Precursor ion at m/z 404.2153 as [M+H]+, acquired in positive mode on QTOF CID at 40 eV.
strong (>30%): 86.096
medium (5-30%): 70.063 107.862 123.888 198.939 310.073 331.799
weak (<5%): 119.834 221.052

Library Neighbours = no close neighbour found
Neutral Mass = 403.2071
Formula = C22H27F2N3O2
Precursor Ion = C22H28F2N3O2+
Groups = amide; urea; benzene ring; aryl fluoride
Smiles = CC(C)(C)C(NC(=O)NC(Cc1ccccc1F)Cc1ccccc1F)C(N)=O
